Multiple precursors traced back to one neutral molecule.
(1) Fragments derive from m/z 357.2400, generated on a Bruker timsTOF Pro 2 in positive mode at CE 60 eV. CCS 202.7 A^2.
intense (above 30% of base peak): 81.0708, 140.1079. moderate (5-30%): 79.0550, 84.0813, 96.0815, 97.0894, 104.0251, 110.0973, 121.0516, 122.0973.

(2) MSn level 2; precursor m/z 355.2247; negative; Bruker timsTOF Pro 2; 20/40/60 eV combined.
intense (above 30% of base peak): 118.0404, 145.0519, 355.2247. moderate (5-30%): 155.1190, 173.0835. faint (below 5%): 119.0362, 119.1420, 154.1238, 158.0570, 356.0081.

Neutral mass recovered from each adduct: 356.2327 from 357.2400 as [M+H]+; 356.2320 from 355.2247 as [M-H]-.
- Determine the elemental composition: C19H28N6O
- What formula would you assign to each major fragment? from the [M-H]- precursor, 173.0835 C9H9N4-, 155.1190 C8H15N2O-, 154.1238 C9H16NO-, 145.0519 C7H5N4-, 118.0404 C6H4N3-
- Identify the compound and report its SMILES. CN1CCCC1CCC(=O)NC1CC(Nc2cnc(C#N)cn2)C1(C)C
